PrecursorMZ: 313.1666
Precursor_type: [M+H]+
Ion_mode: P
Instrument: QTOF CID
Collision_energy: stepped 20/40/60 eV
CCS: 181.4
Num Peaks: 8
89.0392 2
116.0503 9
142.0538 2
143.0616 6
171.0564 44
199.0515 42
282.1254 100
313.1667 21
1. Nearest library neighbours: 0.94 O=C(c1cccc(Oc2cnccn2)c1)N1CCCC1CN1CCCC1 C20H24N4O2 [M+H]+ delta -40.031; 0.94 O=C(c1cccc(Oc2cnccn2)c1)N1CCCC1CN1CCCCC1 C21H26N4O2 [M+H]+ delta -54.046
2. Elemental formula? C17H20N4O2
3. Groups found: amide, secondary amine, benzene ring, pyrrolidine
4. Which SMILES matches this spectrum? n1ccnc(Oc2cccc(C(=O)N3CCCC3CNC)c2)c1
